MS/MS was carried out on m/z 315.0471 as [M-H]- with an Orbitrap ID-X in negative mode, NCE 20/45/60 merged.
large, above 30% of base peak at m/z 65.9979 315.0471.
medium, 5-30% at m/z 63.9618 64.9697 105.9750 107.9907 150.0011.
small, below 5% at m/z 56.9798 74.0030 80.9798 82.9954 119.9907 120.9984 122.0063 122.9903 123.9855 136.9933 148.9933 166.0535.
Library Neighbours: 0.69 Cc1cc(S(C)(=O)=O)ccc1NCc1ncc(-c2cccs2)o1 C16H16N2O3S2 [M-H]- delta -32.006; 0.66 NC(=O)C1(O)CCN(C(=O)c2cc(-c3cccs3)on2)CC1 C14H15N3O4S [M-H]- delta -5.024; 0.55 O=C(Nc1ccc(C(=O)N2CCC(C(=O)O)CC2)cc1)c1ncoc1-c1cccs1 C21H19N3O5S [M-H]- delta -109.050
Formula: C12H16N2O4S2
Fragments: 150.0011 C7H4NOS-; 148.9933 C7H3NOS-; 65.9979 C3NO-; 64.9697 HO2S-; 63.9618 O2S-
Name: N-(3-ethoxypropyl)-4-(1,2-oxazol-5-yl)thiophene-2-sulfonamide
Smiles: CCOCCCNS(=O)(=O)c1cc(-c2ccno2)cs1
